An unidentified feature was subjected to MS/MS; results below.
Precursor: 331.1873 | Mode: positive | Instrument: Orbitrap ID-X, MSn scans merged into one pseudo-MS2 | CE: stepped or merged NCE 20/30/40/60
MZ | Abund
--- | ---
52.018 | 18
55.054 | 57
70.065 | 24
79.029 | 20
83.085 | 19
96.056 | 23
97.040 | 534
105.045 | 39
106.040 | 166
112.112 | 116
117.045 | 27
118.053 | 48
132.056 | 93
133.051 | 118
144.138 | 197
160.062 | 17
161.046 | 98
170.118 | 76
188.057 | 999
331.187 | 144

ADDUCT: [M+H]+
FORMULA: C16H22N6O2
SMILES: COCC1(C)CCN(C(=O)Nc2cnn(-c3ncccn3)c2)CC1
